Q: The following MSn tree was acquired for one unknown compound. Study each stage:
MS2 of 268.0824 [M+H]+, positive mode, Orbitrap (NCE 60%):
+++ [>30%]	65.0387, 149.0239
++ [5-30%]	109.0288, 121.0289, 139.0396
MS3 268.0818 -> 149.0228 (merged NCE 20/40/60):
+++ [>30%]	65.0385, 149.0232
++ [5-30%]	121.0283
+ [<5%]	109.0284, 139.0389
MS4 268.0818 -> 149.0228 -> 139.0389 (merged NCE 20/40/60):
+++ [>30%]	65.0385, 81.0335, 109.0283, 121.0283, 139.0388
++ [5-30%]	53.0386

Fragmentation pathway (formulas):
C12H14NO6+ -(C4H9NO3)-> C8H5O3+
- Suggest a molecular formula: C12H13NO6
- Output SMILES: CC(O)(CNC(=O)c1ccc2c(c1)OCO2)C(=O)O
